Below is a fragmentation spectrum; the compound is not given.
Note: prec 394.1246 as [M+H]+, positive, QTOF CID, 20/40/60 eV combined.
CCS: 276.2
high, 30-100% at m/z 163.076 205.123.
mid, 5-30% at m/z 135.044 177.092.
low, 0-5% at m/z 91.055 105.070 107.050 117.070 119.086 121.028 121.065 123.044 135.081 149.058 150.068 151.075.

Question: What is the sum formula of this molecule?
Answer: C18H23N3O3S2
Question: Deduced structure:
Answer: Cc1nnc(SCC(=O)NC(c2ccc3c(c2)OCCCO3)C(C)C)s1
